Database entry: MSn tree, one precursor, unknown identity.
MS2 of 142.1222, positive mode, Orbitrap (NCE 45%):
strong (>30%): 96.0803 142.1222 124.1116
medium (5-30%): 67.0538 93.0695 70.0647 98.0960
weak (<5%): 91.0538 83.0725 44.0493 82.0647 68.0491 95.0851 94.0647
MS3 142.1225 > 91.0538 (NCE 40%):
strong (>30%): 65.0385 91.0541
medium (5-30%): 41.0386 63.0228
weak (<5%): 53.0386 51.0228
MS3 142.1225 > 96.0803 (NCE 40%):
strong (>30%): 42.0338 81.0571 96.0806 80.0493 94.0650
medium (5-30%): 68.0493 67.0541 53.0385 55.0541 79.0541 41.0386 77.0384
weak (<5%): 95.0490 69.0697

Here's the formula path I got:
C8H16NO+ -(CH9NO)-> C7H7+
C8H16NO+ -(C2H6O)-> C6H10N+
ADDUCT: [M+H]+
FORMULA: C8H15NO
CLASS: Tropane alkaloids
NP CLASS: Alkaloids; Ornithine alkaloids; Tropane alkaloids
SMILES: C12CCC(CC(O)C1)N2C
NAME: Tropine
